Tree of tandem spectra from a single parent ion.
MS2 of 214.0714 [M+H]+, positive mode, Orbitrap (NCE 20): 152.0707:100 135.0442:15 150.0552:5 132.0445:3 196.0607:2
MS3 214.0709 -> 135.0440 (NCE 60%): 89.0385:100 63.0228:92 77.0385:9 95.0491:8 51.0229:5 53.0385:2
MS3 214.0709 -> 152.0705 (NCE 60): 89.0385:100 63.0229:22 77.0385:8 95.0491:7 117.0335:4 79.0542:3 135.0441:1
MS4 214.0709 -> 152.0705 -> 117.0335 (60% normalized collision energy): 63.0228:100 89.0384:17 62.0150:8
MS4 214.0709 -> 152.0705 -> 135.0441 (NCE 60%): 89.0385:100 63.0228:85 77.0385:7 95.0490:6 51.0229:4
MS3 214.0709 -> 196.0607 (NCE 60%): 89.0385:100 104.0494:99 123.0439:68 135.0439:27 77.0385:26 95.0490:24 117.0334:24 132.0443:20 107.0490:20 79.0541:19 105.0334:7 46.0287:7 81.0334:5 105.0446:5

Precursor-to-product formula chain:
C9H12NO5+ -(CH5NO3)-> C8H7O2+
C9H12NO5+ -(CH2O3)-> C8H10NO2+ -(H5NO)-> C8H5O+
C9H12NO5+ -(CH2O3)-> C8H10NO2+ -(H3N)-> C8H7O2+
C9H12NO5+ -(H2O)-> C9H10NO4+
{"formula": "C9H11NO5", "name": "droxidopa", "smiles": "NC(C(=O)O)C(O)c1ccc(O)c(O)c1"}
